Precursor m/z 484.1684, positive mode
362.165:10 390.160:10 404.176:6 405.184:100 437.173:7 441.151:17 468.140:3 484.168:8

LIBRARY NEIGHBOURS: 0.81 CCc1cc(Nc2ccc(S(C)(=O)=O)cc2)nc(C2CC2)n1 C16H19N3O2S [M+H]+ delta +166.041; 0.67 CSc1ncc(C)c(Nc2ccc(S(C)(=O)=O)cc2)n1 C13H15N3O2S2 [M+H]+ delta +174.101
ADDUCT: [M+H]+
NEUTRAL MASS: 483.1617
FORMULA: C28H25N3O3S
RDBE: 18
SMILES: COc1ccc2cc(-c3c(-c4ccncc4)nc(-c4ccc(S(C)(=O)=O)cc4C)n3C)ccc2c1
INSTRUMENT: Orbitrap ID-X
COLLISION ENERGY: NCE 60%
